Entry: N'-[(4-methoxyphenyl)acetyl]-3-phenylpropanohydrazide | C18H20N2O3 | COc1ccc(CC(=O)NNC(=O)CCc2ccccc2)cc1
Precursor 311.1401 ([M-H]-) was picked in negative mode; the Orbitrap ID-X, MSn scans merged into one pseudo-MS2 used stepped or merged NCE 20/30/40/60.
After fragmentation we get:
msms = {41.9983: 0.56, 57.0093: 0.06, 104.0268: 0.06, 106.0424: 0.03, 128.0506: 0.02, 131.0503: 0.06, 132.0216: 0.38, 146.0612: 0.03, 147.0444: 0.10, 163.0873: 1.00, 179.0821: 0.04, 311.1390: 0.23}
